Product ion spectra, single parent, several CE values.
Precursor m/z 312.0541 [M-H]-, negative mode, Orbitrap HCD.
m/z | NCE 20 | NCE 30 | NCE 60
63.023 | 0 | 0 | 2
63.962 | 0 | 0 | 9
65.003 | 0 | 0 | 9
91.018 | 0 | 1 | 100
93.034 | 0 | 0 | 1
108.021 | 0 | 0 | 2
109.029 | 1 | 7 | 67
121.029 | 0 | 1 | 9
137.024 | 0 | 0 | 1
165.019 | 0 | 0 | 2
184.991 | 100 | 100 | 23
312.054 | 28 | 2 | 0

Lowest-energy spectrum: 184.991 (C7H5O4S-) on top. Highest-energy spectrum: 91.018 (C6H3O-) on top.
Q: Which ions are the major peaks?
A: 184.991 C7H5O4S-; 109.029 C6H5O2-; 91.018 C6H3O-
Q: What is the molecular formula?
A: C13H15NO6S
Q: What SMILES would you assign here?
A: CC1CCC(C(=O)O)N1S(=O)(=O)c1ccc2c(c1)OCO2
